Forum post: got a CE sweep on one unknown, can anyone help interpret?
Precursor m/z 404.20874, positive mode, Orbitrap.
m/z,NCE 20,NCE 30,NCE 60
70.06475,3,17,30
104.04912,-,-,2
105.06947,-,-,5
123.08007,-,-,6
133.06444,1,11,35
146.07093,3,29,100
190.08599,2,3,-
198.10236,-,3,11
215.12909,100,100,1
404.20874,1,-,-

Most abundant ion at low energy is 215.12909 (C12H15N4+); at high energy it is 146.07093 (C8H8N3+).
{"adduct": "[M+H]+", "fragments": "215.12909 C12H15N4+, 198.10236 C12H12N3+, 146.07093 C8H8N3+, 133.06444 C9H9O+, 70.06475 C4H8N+", "formula": "C23H25N5O2", "smiles": "Cc1cc(C)cc(C(=O)NCC(=O)N2CCCC2c2nc(-c3ccccc3)n[nH]2)c1"}
